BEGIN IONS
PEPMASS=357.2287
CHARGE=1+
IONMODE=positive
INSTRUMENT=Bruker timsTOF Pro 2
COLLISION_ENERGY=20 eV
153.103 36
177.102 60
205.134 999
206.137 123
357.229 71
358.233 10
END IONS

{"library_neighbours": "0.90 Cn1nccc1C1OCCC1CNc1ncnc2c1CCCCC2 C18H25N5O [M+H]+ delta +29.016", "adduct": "[M+H]+", "neutral_mass": "356.2212", "candidate_formulas": "C20H28N4O2 (+0.6 ppm), C15H28F4N4O (+4.2 ppm), C13H25FN10O (+4.9 ppm), C13H33FN6S2 (+6.2 ppm), C13H33N4O5P (+7.2 ppm); 33 CHNOPSFCl formulas within 10 ppm", "formula": "C20H28N4O2", "fragments": "205.134 C12H17N2O+; 177.102 C10H13N2O+; 153.103 C8H13N2O+", "groups": "tertiary amine, pyridine, pyrrolidine", "smiles": "O(c1ccnc(CN(C)C)c1)C1CCN(Cc2cccc(OCC)n2)C1"}
